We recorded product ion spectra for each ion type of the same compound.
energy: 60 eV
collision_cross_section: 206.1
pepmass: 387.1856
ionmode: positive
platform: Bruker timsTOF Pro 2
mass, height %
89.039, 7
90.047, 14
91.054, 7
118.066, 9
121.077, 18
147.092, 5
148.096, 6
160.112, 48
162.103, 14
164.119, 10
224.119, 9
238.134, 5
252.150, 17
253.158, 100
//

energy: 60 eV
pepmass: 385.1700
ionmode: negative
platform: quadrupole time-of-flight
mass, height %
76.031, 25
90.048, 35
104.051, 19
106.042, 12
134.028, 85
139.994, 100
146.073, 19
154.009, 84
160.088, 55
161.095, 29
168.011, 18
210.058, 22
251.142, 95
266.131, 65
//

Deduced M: 386.1783 from 387.1856 as [M+H]+, 386.1773 from 385.1700 as [M-H]-.
1. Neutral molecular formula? C20H26N4O2S
2. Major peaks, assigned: from the [M-H]- precursor, 210.058 C10H12NO2S-, 160.088 C9H10N3-, 134.028 C4H8NO2S-, 90.048 C7H6-, 76.031 C6H4-
3. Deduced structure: Cc1nc2c(c(NCc3ccc(S(=O)(=O)N4CCCC4)cc3)n1)CCCC2
